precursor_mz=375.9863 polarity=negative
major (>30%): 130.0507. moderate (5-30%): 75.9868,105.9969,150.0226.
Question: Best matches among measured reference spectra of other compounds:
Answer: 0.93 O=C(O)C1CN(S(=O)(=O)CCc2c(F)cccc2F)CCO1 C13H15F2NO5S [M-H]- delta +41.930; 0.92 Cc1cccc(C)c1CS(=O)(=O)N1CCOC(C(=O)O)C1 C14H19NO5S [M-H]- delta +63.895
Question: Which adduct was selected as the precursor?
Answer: [M-H]-
Question: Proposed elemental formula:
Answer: C13H16BrNO5S
Question: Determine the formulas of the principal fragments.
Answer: 150.0226 C4H8NO3S-, 130.0507 C5H8NO3-, 105.9969 C2H4NO2S-, 75.9868 CH2NOS-
Question: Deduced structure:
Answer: O=C(O)C1CN(S(=O)(=O)CCc2ccccc2Br)CCO1
Question: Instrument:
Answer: Bruker timsTOF Pro 2
Question: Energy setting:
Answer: 40 eV
Question: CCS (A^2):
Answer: 170.4
